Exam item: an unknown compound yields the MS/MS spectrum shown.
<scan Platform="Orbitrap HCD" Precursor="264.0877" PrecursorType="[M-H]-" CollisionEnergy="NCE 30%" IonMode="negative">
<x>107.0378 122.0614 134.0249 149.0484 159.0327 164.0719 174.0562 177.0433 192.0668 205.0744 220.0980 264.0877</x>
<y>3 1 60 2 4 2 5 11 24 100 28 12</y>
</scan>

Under [M-H]-, neutral M equals 264.0877 + 1.0073 = 265.0950 Da.
Filtering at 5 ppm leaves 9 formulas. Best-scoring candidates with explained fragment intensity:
C13H15NO5 -0.2 ppm, 100%
C11H17F2NO2S +0.6 ppm, 71%
C8H16ClN5O3 +3.1 ppm, 2%
C7H16N5O4P +3.7 ppm, 63%
C10H16FNO6 -4.5 ppm, 2%
Best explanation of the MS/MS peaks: C13H15NO5 (-0.2 ppm, RDBE 7).
Fragment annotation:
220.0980 C12H14NO3-, loss of carbon dioxide (CO2)
205.0744 C11H11NO3-, loss of C2H3O2
192.0668 C10H10NO3-, loss of C3H4O2
177.0433 C9H7NO3-, loss of C4H7O2
174.0562 C10H8NO2-, loss of C3H6O3
159.0327 C9H5NO2-, loss of C4H9O3
134.0249 C7H4NO2-, loss of C6H10O3
107.0378 C6H5NO-, loss of C7H9O4
Interpreted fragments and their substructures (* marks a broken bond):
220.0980 *c1cc(OC)ccc1NC(=O)C1CCCO1
205.0744 *Oc1ccc(NC(=O)C2CCCO2)c(*)c1
177.0433 *C(=O)Nc1ccc(OC)cc1C(*)=O
134.0249 *Nc1ccc(*)cc1C(=O)O
Best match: 5-methoxy-2-[(2S)-oxolane-2-amido]benzoic acid (C13H15NO5), SMILES COc1ccc(NC(=O)C2CCCO2)c(C(=O)O)c1
Closely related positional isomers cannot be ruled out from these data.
